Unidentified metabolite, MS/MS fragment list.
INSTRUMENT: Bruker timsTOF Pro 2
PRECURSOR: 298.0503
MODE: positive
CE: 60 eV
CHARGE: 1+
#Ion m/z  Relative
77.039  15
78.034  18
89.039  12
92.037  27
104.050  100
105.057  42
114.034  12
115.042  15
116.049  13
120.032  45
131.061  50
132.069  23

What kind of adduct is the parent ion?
[M+H]+
Neutral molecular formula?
C11H11N3O5S
Give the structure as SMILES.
c1c(S(=O)(=O)NCC(=O)O)cnc2onc(C3CC3)c12
Identify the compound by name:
2-{3-cyclopropyl-[1,2]oxazolo[5,4-b]pyridine-5-sulfonamido}acetic acid
